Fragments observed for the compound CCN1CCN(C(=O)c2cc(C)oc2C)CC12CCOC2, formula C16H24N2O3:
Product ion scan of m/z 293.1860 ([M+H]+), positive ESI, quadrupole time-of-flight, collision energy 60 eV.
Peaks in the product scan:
81.0341,28% "C5H5O+";
83.0494,3% "C5H7O+";
95.0497,8% "C6H7O+";
123.0444,100% "C7H7O2+"
CCS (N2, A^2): 170.9
